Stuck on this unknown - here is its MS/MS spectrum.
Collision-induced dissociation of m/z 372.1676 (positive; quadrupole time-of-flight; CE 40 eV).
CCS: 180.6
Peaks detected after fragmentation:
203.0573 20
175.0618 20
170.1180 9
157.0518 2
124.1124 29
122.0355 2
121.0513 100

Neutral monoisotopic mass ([M+H]+): 372.1676 - 1.0073 = 371.1603 Da
Candidates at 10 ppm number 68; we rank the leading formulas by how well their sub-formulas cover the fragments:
C15H22FN5O5 -0.5 ppm, 100%
C16H26N3O5P -1.8 ppm, 100%
C17H26ClN3O4 -2.3 ppm, 100%
C18H21N5O4 +2.6 ppm, 100%
C16H18FN9O -4.1 ppm, 100%
Rather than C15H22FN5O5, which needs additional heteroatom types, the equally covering C18H21N5O4 is selected (+2.6 ppm, RDBE 11).
Consistent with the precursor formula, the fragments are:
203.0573 C9H7N4O2+, loss of C9H15NO2
175.0618 C8H7N4O+, loss of C10H15NO3
170.1180 C9H16NO2+, loss of C9H6N4O2
124.1124 C8H14N+, loss of C10H8N4O4
121.0513 C5H5N4+, loss of C13H17NO4
Each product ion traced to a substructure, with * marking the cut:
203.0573 *C(=O)CCc1nc(-c2ncccn2)no1
175.0618 *CCc1nc(-c2ncccn2)no1
170.1180 *N1C(C(=O)O)CC2CCCCC21
124.1124 *C1CC2CCCCC2N1*
Our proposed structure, O=C(O)C1CC2CCCCC2N1C(=O)CCc1nc(-c2ncccn2)no1, matches the formula C18H21N5O4.
